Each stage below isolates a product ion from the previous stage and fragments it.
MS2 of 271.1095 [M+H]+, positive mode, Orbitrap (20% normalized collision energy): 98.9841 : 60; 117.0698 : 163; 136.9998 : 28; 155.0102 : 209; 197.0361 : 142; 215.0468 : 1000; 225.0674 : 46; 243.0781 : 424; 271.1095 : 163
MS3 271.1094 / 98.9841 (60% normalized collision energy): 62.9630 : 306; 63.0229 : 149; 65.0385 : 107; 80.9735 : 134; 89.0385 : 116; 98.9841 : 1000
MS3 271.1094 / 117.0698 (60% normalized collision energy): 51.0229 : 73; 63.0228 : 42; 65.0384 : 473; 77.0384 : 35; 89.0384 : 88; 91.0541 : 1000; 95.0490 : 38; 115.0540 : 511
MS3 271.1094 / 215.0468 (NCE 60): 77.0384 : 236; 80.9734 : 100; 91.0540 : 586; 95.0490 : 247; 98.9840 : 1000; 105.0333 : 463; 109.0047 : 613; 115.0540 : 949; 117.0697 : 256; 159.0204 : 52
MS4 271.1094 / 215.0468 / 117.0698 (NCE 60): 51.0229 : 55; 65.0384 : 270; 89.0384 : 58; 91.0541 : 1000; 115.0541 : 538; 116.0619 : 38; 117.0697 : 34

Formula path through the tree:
C13H20O4P+, minus C4H11O4P gives C9H9+
C13H20O4P+, minus C4H8 gives C9H12O4P+, minus H3O4P gives C9H9+
1. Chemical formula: C13H19O4P
2. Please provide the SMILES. CCOP(=O)(OCC)C(C)C(=O)c1ccccc1
